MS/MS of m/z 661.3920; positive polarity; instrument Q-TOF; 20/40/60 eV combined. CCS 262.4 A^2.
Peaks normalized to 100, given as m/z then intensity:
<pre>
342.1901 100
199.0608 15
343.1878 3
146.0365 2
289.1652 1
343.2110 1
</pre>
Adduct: [2M+Na]+
Formula: C16H25N5O2
Fragments: 342.1901 C16H25N5NaO2+, 199.0608 C10H7N4O+
Smiles: COCCC1CCN(C(=O)Nc2cc(C)n(CCC#N)n2)CC1
